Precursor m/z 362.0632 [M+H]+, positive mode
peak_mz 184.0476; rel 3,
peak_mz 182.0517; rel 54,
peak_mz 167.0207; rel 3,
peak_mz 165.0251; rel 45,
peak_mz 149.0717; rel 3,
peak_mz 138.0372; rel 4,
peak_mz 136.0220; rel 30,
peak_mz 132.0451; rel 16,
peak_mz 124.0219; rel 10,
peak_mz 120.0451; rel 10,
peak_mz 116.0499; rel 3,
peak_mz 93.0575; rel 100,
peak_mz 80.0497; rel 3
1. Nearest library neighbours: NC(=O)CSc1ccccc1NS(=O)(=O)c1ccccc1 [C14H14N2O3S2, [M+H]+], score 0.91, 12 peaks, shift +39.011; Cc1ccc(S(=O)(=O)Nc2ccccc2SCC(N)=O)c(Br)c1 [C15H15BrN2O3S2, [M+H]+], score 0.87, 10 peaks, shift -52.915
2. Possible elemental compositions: C16H15N3O3S2 (+1.2 ppm), C11H10F3N7O2S (-2.6 ppm), C10H13Cl2N9O2 (-2.8 ppm), C12H19F3NO2PS2 (+3.4 ppm); 127 CHNOPSFCl formulas within 10 ppm
3. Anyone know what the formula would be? C16H15N3O3S2
4. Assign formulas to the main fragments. 182.0517 C8H10N2OS+; 165.0251 C8H7NOS+; 93.0575 C6H7N+
5. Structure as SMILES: Cc1cc(C#N)ccc1S(=O)(=O)Nc1ccccc1SCC(N)=O
6. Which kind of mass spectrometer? Bruker timsTOF Pro 2
7. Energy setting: stepped 20/40/60 eV
8. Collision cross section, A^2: 182.1
